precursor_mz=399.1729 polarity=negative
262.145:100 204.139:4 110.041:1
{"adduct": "[M-H]-", "formula": "C22H25FN2O4", "fragments": "262.145 C15H20NO3-; 204.139 C13H18NO-", "smiles": "Cc1cccc(OCC(=O)NC2CCCC(OC(=O)Nc3ccc(F)cc3)C2)c1", "instrument": "Orbitrap ID-X", "collision_energy": "NCE 15%"}
